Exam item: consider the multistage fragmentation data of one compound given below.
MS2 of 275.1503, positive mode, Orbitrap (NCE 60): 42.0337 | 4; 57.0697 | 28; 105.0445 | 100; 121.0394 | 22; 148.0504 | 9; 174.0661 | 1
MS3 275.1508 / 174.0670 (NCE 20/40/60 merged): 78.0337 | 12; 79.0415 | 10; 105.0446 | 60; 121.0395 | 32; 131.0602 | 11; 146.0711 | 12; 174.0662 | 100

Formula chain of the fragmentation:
C14H19N4O2+, minus C5H11NO gives C9H8N3O+
Which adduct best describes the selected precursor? [M+H]+
Which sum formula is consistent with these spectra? C14H18N4O2
SMILES: CC(NC(=O)C(C)(C)C)c1nc(-c2ccncc2)no1
